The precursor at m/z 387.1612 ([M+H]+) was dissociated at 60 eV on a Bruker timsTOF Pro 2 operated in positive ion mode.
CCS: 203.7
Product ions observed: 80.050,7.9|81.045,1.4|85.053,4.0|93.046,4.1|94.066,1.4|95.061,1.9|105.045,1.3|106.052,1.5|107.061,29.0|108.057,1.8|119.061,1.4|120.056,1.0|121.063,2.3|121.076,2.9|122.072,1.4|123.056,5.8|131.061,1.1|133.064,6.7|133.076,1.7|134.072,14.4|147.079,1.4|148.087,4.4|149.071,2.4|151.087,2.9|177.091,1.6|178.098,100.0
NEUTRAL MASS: 386.1525
PRECURSOR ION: C18H23N6O2S+
FRAGMENTS: 178.098 C9H12N3O+; 148.087 C8H10N3+; 134.072 C7H8N3+; 123.056 C6H7N2O+; 93.046 C5H5N2+
FORMULA: C18H22N6O2S
GROUPS: alcohol; aniline nitrogen; morpholine; thiophene; pyrazole; pyrimidine
SMILES: OCCn1nc(-c2cccs2)cc1NCc1cnc(N2CCOCC2)nc1
